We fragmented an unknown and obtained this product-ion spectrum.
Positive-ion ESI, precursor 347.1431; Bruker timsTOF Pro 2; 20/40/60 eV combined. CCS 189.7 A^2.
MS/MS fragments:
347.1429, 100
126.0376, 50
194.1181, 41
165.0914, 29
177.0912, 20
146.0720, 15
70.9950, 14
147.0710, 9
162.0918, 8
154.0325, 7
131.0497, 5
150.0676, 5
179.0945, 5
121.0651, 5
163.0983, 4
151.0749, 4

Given [M+H]+, one obtains M = 347.1431 - 1.0073 = 346.1358 Da.
79 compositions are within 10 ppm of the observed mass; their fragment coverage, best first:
C11H22N8OS2 +0.1 ppm, 100%
C15H23FN2O4S -1.3 ppm, 100%
C18H22N2O3S +2.1 ppm, 100%
C13H23ClN6OS +4.5 ppm, 100%
C12H23N6O2PS +5.0 ppm, 100%
The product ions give C18H22N2O3S and C11H22N8OS2 the same support; formula: C18H22N2O3S (+2.1 ppm, RDBE 9).
Which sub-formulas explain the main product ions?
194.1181 C11H16NO2+, loss of C7H7NOS
177.0912 C11H13O2+, loss of C7H10N2OS
165.0914 C10H13O2+, loss of C8H10N2OS
146.0720 C10H10O+, loss of C8H13N2O2S
126.0376 C6H8NS+, loss of C12H15NO3
Structural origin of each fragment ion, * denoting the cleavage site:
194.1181 *N1CCc2cc(OC)c(OC)cc2C1
177.0912 *CCc1cc(OC)c(OC)cc1C*
126.0376 *Cc1csc(CC)n1
Taken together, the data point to COc1cc2c(cc1OC)CN(C(=O)Cc1csc(CC)n1)CC2 (C18H22N2O3S).
